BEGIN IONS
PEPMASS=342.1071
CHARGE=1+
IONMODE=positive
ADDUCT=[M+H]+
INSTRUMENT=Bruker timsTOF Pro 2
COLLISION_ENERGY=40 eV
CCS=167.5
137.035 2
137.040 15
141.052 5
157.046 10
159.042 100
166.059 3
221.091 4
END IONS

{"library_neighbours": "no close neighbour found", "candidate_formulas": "C15H14F3N3O3 (+3.2 ppm), C11H13F2N9S (+4.6 ppm), C9H15F3N7O2P (+6.2 ppm); 80 CHNOPSFCl formulas within 10 ppm", "formula": "C15H14F3N3O3", "fragments": "159.042 C8H6F3+", "smiles": "CN(Cc1cccc(C(F)(F)F)c1)C(=O)c1c(C(=O)O)cnn1C"}
